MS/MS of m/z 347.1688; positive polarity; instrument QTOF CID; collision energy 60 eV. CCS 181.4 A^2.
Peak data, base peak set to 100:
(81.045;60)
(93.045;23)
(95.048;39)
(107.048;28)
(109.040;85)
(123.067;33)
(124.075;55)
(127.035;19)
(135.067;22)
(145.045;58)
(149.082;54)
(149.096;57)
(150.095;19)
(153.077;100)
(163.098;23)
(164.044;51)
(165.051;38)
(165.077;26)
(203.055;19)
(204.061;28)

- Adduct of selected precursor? [M+H]+
- Chemical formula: C18H20F2N4O
- Translate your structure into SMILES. OC1CC(c2ccc(F)c(F)c2)N(c2cc(NCC3CC3)ncn2)C1
- Library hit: 1-{6-[(cyclopropylmethyl)amino]pyrimidin-4-yl}-5-(3,4-difluorophenyl)pyrrolidin-3-ol
